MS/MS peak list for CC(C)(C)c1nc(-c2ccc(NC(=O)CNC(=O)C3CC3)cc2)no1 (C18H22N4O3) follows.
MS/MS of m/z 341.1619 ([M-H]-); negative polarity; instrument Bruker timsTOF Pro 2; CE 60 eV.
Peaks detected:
    Peak m/z       I(rel)
    158.0360          100
    131.0489           65
    130.0410           13
Ion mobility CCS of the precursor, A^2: 201.1
